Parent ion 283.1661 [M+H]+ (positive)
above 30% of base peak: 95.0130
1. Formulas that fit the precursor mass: C17H21F3 (-2.5 ppm), C14H22N2O4 (+3.1 ppm), C12H27FN2S2 (-4.1 ppm); 19 CHNOPSFCl formulas within 10 ppm
2. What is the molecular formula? C14H22N2O4
3. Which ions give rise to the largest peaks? 95.0130 C5H3O2+
4. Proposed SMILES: CCOC(=O)NC(CNC(=O)c1ccco1)CC(C)C
5. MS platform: Bruker timsTOF Pro 2
6. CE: 60 eV
7. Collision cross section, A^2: 166.9
